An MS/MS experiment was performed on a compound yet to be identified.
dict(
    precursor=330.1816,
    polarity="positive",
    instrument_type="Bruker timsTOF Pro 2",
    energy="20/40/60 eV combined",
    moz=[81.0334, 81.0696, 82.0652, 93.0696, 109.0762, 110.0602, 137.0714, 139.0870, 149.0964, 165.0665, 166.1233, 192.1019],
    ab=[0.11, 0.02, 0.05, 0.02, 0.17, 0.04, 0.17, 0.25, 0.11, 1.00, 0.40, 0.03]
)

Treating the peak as [M+H]+ leaves a neutral of 330.1816 - 1.0073 = 329.1743 Da.
For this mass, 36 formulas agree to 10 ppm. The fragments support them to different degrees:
C11H23N9OS -0.9 ppm, 100%
C18H23N3O3 +1.2 ppm, 100%
C15H24FN3O4 -2.3 ppm, 100%
C13H24ClN7O +3.8 ppm, 100%
Tied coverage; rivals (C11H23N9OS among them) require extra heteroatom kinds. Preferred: C18H23N3O3, +1.2 ppm, RDBE 9.
Identify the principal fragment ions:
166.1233 C10H16NO+, loss of C8H8N2O2
165.0665 C8H9N2O2+, loss of C10H15NO
149.0964 C10H13O+, loss of C8H11N3O2
139.0870 C7H11N2O+, loss of C11H13NO2
137.0714 C7H9N2O+, loss of C11H15NO2
110.0602 C6H8NO+, loss of C12H16N2O2
109.0762 C6H9N2+, loss of C12H15NO3
82.0652 C5H8N+, loss of C13H16N2O3
81.0334 C5H5O+, loss of C13H19N3O2
Bond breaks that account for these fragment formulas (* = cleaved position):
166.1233 *N1CCC(C)CC1c1ccco1
165.0665 *C(=O)Nc1c(C)ccn(C)c1=O
149.0964 *CCC(C)CC(*)c1ccco1
139.0870 *Nc1c(C)ccn(C)c1=O
With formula C18H23N3O3, the structure that explains the spectrum is Cc1ccn(C)c(=O)c1NC(=O)N1CCC(C)CC1c1ccco1.
